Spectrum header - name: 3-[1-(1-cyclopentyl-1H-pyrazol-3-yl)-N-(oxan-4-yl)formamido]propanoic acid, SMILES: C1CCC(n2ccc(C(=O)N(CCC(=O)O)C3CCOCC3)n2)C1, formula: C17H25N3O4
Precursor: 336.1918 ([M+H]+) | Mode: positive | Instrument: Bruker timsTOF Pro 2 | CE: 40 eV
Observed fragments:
95.0249,68.1
124.0515,3.5
163.0873,100.0
192.1138,5.9
